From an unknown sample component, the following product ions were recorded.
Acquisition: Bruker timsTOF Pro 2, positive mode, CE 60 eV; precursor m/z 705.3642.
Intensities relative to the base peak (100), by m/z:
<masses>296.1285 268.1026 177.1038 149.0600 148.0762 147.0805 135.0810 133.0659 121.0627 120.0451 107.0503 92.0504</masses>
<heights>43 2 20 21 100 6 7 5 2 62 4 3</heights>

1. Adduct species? [2M+H]+
2. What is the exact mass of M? 352.1787
3. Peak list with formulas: 296.1285 C18H18NO3+; 148.0762 C9H10NO+; 120.0451 C7H6NO+
4. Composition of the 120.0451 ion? C7H6NO+
5. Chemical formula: C21H24N2O3
6. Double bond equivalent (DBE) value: 11
7. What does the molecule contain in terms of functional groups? amide; benzene ring
8. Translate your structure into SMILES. C(Cc1ccccc1OCC)C(=O)Nc1cccc(C(=O)NC2CC2)c1
9. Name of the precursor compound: N-cyclopropyl-3-[3-(2-ethoxyphenyl)propanamido]benzamide
